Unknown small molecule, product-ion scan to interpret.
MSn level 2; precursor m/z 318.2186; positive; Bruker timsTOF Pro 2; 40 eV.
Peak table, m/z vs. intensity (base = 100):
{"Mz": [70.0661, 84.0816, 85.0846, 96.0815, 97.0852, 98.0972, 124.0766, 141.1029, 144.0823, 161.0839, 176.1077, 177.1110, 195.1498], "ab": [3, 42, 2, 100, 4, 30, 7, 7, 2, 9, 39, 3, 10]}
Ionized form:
[M+H]+
Formula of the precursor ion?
C18H28N3O2+
Mass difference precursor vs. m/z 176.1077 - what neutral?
C7H14N2O
What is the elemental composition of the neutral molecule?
C18H27N3O2
Degree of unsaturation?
7
Structural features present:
amide; methoxy; tertiary amine; aniline nitrogen; benzene ring; piperidine; pyrrolidine
Proposed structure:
COc1ccccc1NC1CCN(CC(=O)N2CCCC2)CC1
